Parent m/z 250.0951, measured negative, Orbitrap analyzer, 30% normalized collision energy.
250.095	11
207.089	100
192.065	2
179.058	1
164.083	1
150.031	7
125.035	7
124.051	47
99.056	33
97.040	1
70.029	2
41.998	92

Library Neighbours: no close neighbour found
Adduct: [M-H]-
Neutral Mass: 251.1018
Formula: C10H13N5O3
Smiles: COc1nccc(NC(=O)N2CCNC(=O)C2)n1
